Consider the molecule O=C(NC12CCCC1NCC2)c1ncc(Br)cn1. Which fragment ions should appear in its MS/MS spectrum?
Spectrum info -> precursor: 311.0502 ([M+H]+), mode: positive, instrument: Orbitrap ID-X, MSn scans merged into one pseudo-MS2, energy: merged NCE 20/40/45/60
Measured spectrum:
67.0415, 5.3 C4H5N+; 69.0697, 4.7 C5H9+; 81.0697, 13.7 C6H9+; 82.0649, 18.8 C5H8N+; 93.0697, 4.8 C7H9+; 110.0963, 100.0 C7H12N+; 174.9502, 31.0; 201.9610, 13.5 C5H5BrN3O+; 266.0287, 6.9 C11H13BrN3+; 294.0237, 4.9 C12H13BrN3O+; 311.0501, 70.5 C12H16BrN4O+
